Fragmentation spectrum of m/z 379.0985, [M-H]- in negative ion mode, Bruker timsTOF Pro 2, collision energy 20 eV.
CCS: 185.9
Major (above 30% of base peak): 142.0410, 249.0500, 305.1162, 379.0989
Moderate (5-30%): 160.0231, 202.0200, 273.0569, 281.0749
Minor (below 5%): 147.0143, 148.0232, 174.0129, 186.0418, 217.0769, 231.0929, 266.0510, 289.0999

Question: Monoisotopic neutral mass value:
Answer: 380.1055
Question: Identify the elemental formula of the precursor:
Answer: C18H15N6O2S-
Question: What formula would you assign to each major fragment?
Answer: 273.0569 C11H9N6OS-, 202.0200 C8H4N5S-, 160.0231 C9H6NS-
Question: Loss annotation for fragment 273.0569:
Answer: C7H6O
Question: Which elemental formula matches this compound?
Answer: C18H16N6O2S
Question: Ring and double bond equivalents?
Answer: 14
Question: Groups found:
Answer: amide; methoxy; thioether; benzene ring; pyrimidine
Question: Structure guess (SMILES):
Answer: COc1ccccc1CNC(=O)CSc1nc2ccccc2c2nnnn12
